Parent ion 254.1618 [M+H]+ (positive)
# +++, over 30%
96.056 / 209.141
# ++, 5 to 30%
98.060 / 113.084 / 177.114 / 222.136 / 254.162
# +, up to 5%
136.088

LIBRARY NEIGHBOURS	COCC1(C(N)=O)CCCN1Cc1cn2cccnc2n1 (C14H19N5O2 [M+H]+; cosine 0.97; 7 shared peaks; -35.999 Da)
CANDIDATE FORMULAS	C8H20FN5O3 (-2.0 ppm), C11H19N5O2 (+2.6 ppm), C6H20ClN9 (+5.9 ppm); 6 CHNOPSFCl formulas within 10 ppm
FORMULA	C11H19N5O2
PRECURSOR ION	C11H20N5O2+
FRAGMENTS	222.136 C10H16N5O+; 209.141 C10H17N4O+; 113.084 C4H9N4+; 98.060 C5H8NO+; 96.056 C4H6N3+
SMILES	COCC1(C(N)=O)CCCN1Cc1cnn(C)n1
INSTRUMENT	Bruker timsTOF Pro 2
COLLISION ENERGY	20/40/60 eV combined
CCS	155.8
